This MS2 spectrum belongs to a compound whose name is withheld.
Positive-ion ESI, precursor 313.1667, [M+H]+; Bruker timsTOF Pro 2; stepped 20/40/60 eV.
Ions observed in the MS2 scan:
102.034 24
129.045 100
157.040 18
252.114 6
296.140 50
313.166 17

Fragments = 296.140 C17H18N3O2+, 157.040 C9H5N2O+, 129.045 C8H5N2+
Formula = C17H20N4O2
Groups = amide; benzene ring; piperidine
Smiles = NC(=O)CCC1CCCN(C(=O)c2cnc3ccccc3n2)C1
